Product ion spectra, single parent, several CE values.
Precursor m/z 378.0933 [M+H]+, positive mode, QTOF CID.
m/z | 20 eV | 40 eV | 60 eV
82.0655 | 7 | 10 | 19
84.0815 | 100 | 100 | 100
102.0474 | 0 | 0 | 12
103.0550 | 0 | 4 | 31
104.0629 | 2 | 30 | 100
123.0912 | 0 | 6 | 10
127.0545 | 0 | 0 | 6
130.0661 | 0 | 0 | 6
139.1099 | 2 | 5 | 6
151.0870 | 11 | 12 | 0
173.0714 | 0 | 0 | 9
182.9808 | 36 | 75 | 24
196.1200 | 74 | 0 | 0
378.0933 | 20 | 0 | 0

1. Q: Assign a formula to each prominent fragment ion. 196.1200 C8H14N5O+; 182.9808 C8H8Br+; 104.0629 C8H8+; 103.0550 C8H7+; 102.0474 C8H6+; 84.0815 C5H10N+; 82.0655 C5H8N+
2. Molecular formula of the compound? C16H20BrN5O
3. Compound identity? N-[1-(2-bromophenyl)ethyl]-1-(piperidin-4-yl)-1H-1,2,3-triazole-4-carboxamide
4. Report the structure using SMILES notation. CC(NC(=O)c1cn(C2CCNCC2)nn1)c1ccccc1Br
